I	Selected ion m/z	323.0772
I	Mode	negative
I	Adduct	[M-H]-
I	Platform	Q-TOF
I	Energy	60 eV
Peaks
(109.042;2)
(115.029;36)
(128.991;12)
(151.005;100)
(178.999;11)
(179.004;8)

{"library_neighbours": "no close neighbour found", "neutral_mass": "324.0841", "formula": "C16H15ClF2N2O", "fragments": "128.991 C6H3ClF-", "smiles": "O=C(CNc1ccc(Cl)cc1F)NCCc1ccc(F)cc1"}
